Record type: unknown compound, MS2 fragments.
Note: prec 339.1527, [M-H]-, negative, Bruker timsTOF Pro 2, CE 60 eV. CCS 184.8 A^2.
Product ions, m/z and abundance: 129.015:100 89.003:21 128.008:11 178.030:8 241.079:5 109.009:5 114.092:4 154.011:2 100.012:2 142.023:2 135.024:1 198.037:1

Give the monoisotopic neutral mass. 340.1598
Composition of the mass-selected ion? C17H21F2N2O3-
Determine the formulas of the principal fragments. 241.079 C14H10FN2O-; 129.015 C6H3F2O-; 128.008 C6H2F2O-; 109.009 C6H2FO-; 89.003 C6HO-
Note: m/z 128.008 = C6H2F2O-
From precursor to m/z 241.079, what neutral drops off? C3H11FO2
What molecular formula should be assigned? C17H22F2N2O3
Q: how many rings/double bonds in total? 7
Moieties: amide, phenol, benzene ring, piperazine, aryl fluoride
Deduced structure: CC(C)CCC(=O)N1CCN(C(=O)c2c(O)cc(F)cc2F)CC1
